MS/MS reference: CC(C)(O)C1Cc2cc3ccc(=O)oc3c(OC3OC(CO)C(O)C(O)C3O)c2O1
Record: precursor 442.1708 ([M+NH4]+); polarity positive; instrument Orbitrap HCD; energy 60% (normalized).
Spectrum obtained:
(263.0915, 43) | (245.0810, 54) | (230.0577, 5) | (229.0498, 3) | (227.0708, 5) |
(205.0497, 3) | (199.0754, 3) | (192.0417, 6) | (191.0340, 100) | (171.0807, 3) |
(163.0391, 7) | (143.0856, 2) | (85.0283, 2)
